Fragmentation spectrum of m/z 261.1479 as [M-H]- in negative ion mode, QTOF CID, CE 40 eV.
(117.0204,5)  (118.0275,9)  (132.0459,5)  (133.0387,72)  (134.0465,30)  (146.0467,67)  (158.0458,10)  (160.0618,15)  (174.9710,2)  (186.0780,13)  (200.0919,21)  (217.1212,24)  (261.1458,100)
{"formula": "C12H18N6O", "fragments": "217.1212 C10H13N6-; 146.0467 C6H4N5-; 134.0465 C5H4N5-", "smiles": "OCCNC1CCN(c2ncnc3nc[nH]c23)CC1"}
